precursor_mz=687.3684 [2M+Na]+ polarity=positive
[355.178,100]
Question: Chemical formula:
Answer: C22H24N2O
Question: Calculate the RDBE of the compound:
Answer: 12
Question: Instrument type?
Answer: Bruker timsTOF Pro 2
Question: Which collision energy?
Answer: 40 eV
Question: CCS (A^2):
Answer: 275.6
